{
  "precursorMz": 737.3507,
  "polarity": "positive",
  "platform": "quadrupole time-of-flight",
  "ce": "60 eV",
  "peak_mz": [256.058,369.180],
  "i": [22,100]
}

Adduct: [2M+H]+
Which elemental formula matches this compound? C19H23F3N2O2
What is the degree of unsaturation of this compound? 8
Best-matching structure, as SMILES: CC1(C)CCCN(C(=O)c2cc(N3CCCC3=O)cc(C(F)(F)F)c2)C1
